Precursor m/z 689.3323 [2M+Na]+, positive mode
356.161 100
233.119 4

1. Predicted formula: C15H20FN7O
2. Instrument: Bruker timsTOF Pro 2
3. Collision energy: 20 eV
4. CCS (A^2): 238.4
